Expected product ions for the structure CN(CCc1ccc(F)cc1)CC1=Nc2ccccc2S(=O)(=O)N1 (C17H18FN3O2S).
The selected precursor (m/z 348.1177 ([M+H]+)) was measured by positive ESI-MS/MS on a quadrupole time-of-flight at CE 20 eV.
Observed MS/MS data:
Mid (5-30%): 226.0647 / 123.0613
High (>30%): 348.1179 / 166.1035
